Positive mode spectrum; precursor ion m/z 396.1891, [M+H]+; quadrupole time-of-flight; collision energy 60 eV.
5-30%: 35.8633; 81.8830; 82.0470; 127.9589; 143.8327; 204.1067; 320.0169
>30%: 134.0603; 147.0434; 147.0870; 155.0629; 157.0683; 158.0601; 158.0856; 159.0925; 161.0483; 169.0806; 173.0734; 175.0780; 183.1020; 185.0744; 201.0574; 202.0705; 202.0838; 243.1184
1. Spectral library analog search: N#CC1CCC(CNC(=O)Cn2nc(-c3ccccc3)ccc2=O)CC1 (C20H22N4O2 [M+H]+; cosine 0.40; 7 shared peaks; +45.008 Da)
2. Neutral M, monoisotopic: 395.1821
3. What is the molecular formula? C20H24F3N3O2
4. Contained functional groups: secondary amine, benzene ring, pyrazole, trifluoromethyl
5. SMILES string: C(NCC1(C(F)(F)F)CCC1)c1cn(C)nc1-c1ccc2c(c1)OCCCO2
